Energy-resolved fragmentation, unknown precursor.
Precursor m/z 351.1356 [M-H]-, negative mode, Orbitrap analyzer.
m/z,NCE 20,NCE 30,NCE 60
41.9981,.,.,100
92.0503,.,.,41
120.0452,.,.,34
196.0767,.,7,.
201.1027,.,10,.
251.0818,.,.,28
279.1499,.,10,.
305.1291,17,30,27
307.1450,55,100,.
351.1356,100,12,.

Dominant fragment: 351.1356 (C20H19N2O4-) at low energy, 41.9981 (CNO-) at high energy.
Question: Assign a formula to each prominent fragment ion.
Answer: 307.1450 C19H19N2O2-; 305.1291 C19H17N2O2-; 279.1499 C18H19N2O-; 251.0818 C15H11N2O2-; 120.0452 C7H6NO-; 92.0503 C6H6N-; 41.9981 CNO-
Question: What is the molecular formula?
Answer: C20H20N2O4
Question: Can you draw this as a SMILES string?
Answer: O=C(O)c1cccc(C(=O)Nc2cccc(C(=O)N3CCCCC3)c2)c1
